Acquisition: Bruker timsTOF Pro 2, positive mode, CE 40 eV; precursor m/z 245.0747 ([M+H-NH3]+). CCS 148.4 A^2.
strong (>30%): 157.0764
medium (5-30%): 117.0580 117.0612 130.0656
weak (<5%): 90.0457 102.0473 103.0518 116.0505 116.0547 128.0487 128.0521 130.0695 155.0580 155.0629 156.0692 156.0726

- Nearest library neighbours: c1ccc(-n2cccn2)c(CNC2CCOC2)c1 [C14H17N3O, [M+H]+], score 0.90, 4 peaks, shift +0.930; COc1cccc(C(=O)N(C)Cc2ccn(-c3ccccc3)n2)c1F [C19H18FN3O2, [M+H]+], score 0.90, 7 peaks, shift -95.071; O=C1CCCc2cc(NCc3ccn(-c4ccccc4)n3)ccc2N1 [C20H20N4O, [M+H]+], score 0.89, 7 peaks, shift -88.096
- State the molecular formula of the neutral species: C13H15N3OS
- Annotate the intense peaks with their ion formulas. 157.0764 C10H9N2+
- Name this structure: 2-{[(1-phenyl-1H-pyrazol-3-yl)methyl]sulfanyl}propanamide
- Translate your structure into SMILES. CC(SCc1ccn(-c2ccccc2)n1)C(N)=O
